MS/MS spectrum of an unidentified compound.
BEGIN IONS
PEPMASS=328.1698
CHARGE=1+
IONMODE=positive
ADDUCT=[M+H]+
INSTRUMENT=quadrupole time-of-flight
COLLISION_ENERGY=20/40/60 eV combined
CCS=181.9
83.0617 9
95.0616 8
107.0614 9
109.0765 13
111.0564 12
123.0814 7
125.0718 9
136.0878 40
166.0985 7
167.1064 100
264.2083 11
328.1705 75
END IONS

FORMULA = C15H25N3O3S
SMILES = Cn1cc(C2CN(S(=O)(=O)CC3CCCCC3)CCO2)cn1
